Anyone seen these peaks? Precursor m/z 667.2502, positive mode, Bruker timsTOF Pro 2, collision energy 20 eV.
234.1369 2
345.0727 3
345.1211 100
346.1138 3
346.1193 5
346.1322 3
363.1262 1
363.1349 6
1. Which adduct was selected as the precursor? [2M+Na]+
2. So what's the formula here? C19H18N2O3
3. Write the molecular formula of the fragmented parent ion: C38H36N4NaO6+
4. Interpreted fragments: 345.1211 C19H18N2NaO3+
5. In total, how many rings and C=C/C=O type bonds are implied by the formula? 12
